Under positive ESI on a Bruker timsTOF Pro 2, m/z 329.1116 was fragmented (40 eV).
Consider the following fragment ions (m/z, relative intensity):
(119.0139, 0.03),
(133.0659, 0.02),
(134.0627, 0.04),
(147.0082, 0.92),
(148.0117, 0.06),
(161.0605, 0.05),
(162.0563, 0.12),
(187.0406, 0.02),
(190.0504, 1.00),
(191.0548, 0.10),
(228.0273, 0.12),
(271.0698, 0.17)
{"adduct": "[M+H]+", "formula": "C15H15F3N2O3", "groups": "amide, lactam, benzene ring, trifluoromethyl", "smiles": "C=CCN(CC(F)(F)F)C(=O)c1ccc2c(c1)C(=O)NCCO2"}
